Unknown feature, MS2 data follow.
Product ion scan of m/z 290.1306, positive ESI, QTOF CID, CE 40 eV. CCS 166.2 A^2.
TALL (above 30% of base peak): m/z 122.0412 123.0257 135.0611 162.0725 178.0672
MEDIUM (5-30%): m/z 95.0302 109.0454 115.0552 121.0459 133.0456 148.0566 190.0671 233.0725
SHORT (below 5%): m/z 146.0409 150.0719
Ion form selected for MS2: [M+H]+. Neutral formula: C15H16FN3O2. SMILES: O=C(NCCc1coc(-c2ccc(F)cc2)n1)NC1CC1. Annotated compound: 3-cyclopropyl-1-{2-[2-(4-fluorophenyl)-1,3-oxazol-4-yl]ethyl}urea.
